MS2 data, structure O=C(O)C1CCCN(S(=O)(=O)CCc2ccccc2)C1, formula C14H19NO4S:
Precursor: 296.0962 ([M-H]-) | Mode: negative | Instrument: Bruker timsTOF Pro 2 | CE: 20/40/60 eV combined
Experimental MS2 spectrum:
63.9635=161 64.9713=86 128.0720=666 148.0442=1000 167.0184=47 252.1063=89 296.0968=446
